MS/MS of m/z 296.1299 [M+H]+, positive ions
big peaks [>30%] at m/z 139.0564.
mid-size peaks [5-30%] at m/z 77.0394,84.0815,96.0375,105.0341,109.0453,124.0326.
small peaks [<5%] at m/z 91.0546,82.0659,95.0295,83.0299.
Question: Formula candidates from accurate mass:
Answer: C12H19F2NO5 (-1.7 ppm), C15H18FNO4 (+2.2 ppm), C11H17N7OS (+3.7 ppm), C8H21N7OS2 (-7.7 ppm), C12H22FNO4S (-9.3 ppm); 26 CHNOPSFCl formulas within 10 ppm
Question: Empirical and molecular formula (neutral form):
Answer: C15H18FNO4
Question: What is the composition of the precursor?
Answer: C15H19FNO4+
Question: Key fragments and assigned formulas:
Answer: 139.0564 C8H8FO+; 124.0326 C7H5FO+; 109.0453 C7H6F+; 96.0375 C6H5F+; 91.0546 C7H7+; 84.0815 C5H10N+; 82.0659 C5H8N+
Question: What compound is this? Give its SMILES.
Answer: COc1ccc(CC(=O)N2CCC(C)(C(=O)O)C2)cc1F
Question: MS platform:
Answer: Bruker timsTOF Pro 2
Question: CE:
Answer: 60 eV
Question: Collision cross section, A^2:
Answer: 168.0
